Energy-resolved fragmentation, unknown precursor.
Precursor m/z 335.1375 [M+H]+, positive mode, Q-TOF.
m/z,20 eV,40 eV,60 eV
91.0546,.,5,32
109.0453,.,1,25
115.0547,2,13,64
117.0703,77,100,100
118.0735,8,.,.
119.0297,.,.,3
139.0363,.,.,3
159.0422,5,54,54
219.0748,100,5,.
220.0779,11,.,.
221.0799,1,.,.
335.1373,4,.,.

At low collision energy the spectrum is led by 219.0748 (C9H10F3N2O+); at high energy, 117.0703 (C9H9+) takes over.
Fragments	219.0748 C9H10F3N2O+, 159.0422 C8H6F3+, 117.0703 C9H9+, 115.0547 C9H7+, 109.0453 C7H6F+, 91.0546 C7H7+
Formula	C18H17F3N2O
Smiles	O=C(NCc1ccc(C(F)(F)F)cc1)NC1CCc2ccccc21
